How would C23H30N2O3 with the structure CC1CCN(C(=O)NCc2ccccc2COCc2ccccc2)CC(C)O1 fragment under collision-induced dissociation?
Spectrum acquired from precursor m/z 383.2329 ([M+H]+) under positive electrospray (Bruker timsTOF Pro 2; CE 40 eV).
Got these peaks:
large (30-100%): m/z 114.0555 [C5H8NO2+], 91.0548 [C7H7+], 70.0657 [C4H8N+], 146.0605 [C9H8NO+]
medium (5-30%): m/z 130.1230 [C7H16NO+], 156.1026 [C8H14NO2+], 88.0762 [C4H10NO+], 275.1762 [C16H23N2O2+], 181.1014 [C14H13+], 86.0606 [C4H8NO+], 84.0450 [C4H6NO+], 119.0497 [C8H7O+], 118.0657 [C8H8N+], 102.0553 [C4H8NO2+], 105.0704 [C8H9+], 74.0606 [C3H8NO+]
CCS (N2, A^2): 191.8
